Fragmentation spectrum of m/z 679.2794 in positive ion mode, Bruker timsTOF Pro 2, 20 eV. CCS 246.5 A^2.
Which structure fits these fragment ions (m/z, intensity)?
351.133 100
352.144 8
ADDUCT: [2M+Na]+
NEUTRAL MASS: 328.1448
FORMULA: C16H17FN6O
